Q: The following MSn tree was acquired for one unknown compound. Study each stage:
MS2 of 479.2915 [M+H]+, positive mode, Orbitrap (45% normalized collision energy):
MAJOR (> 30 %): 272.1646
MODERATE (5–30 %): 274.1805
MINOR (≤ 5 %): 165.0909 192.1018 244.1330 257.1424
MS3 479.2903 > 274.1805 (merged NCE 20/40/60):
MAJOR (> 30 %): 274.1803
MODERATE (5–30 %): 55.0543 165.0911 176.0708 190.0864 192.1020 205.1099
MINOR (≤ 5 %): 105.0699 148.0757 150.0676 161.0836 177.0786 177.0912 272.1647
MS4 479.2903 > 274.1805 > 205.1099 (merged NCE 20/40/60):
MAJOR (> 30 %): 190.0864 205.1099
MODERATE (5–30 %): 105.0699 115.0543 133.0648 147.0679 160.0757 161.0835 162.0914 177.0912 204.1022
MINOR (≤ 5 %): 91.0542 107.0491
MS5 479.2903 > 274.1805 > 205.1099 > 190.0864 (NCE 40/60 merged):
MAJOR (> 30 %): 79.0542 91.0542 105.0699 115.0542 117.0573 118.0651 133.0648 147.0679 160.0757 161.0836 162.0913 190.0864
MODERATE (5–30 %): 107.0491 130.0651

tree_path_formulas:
C29H39N2O4+ -(C12H15NO2)-> C17H24NO2+ -(C5H9)-> C12H15NO2+ -(CH3)-> C11H12NO2+
Question: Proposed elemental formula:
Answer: C29H38N2O4
Question: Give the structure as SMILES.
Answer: c1c(OC)c(OC)cc2c1C(CC1CC3c4cc(OC)c(OC)cc4CCN3CC1CC)=NCC2
